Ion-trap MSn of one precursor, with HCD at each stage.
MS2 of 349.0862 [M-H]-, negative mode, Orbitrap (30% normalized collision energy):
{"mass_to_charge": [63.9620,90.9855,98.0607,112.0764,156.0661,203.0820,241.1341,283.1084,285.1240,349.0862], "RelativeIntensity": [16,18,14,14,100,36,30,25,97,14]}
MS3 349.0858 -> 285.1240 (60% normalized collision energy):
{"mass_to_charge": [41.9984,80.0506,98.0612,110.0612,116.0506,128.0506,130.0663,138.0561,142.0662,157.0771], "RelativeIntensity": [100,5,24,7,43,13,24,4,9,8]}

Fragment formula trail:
C16H17N2O5S- -(O2S)-> C16H17N2O3-
Question: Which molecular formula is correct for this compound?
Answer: C16H18N2O5S
Question: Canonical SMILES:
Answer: O=C(NC(Cc1c[nH]c2ccccc12)C(=O)O)C1CCS(=O)(=O)C1
